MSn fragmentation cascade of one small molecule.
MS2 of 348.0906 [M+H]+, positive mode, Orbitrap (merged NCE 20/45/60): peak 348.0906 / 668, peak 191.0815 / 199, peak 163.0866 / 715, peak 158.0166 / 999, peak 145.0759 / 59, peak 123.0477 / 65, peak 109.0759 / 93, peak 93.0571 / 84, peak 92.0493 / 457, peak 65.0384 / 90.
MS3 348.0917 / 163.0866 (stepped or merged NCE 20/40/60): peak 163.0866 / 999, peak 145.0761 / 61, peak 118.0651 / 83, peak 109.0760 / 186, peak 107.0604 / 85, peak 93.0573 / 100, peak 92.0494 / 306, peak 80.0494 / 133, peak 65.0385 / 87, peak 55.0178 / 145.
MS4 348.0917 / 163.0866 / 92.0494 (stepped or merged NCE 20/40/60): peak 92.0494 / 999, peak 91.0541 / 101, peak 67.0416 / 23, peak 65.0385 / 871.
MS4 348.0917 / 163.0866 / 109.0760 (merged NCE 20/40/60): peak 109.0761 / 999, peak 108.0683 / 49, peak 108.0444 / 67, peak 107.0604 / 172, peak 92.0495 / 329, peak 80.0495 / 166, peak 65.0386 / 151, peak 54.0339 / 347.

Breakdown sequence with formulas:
C17H16ClFN3O2+, minus C8H5ClFNO gives C9H11N2O+, minus C3H5NO gives C6H6N+
C17H16ClFN3O2+, minus C8H5ClFNO gives C9H11N2O+, minus C3H2O gives C6H9N2+
Best-fit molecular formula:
C17H15ClFN3O2
Structure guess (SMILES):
c1c(N2CC(C(=O)NCc3cccnc3)CC2=O)ccc(Cl)c1F
Record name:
EiM08-09420
